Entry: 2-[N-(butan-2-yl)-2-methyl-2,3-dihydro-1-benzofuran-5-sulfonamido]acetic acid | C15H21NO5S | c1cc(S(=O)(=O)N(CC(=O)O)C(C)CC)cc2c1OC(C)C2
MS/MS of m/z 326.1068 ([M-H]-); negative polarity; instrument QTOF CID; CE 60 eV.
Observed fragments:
63.962 15
133.066 100
134.036 7
148.053 5
184.010 3
197.028 60
212.038 13
268.099 3
